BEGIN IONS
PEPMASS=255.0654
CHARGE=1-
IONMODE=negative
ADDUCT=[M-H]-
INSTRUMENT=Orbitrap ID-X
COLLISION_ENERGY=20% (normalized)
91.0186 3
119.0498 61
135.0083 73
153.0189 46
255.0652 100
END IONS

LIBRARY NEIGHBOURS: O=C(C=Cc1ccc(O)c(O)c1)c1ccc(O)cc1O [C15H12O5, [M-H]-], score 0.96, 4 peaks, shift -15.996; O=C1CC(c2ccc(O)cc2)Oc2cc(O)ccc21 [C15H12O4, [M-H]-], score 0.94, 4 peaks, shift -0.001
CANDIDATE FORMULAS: C5H14Cl2N8 (+3.2 ppm), C6H11F3N6S (+3.4 ppm), C15H12O4 (-3.4 ppm), C6H14FN4O4P (-3.9 ppm), C8H17FN2O2S2 (+4.4 ppm); 15 CHNOPSFCl formulas within 5 ppm
FORMULA: C15H12O4
PRECURSOR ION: C15H11O4-
FRAGMENTS: 135.0083 C7H3O3-, 119.0498 C8H7O-
CLASS: Linear 1,3-diarylpropanoids / Chalcones and dihydrochalcones
NP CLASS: Shikimates and Phenylpropanoids > Flavonoids
SMILES: O=C(C=Cc1ccc(O)cc1)c1ccc(O)cc1O
NAME: isoliquiritigenin
MAIN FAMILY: Fabaceae
